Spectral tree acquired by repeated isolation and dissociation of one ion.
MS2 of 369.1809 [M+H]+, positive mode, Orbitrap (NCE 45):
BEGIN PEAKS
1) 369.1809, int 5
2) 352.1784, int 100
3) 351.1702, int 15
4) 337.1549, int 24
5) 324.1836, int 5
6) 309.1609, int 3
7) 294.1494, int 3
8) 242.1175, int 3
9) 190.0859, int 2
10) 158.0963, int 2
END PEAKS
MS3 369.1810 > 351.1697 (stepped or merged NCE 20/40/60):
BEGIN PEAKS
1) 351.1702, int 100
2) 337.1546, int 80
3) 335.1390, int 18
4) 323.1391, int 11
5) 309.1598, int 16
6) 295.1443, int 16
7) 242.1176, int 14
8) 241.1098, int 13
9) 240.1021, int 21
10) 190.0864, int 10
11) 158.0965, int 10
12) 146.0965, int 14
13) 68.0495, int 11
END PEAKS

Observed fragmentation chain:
C21H25N2O4+ -(H2O)-> C21H23N2O3+
Formula	C21H24N2O4
Smiles	COc1cc2c(cc1OC)N1C(=O)CC34C=CC[N+]5([O-])CCC2C(CC3)C145
